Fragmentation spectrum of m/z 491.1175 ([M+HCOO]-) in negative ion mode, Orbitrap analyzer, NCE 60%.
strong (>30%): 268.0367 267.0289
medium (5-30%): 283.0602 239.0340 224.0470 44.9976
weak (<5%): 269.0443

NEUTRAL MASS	446.1213
PRECURSOR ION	C23H23O12-
FRAGMENTS	283.0602 C16H11O5-; 268.0367 C15H8O5-; 267.0289 C15H7O5-; 239.0340 C14H7O4-; 224.0470 C14H8O3-
FORMULA	C22H22O10
RDBE	12
CLASS	Phenylpropanoids and polyketides > Flavonoids
GROUPS	phenol; alcohol; methoxy; glycoside; benzene ring
NAME	Oroxylin 7-O-glucoside
SMILES	c1(OC)c(OC2OC(CO)C(O)C(O)C2O)cc2oc(-c3ccccc3)cc(=O)c2c1O
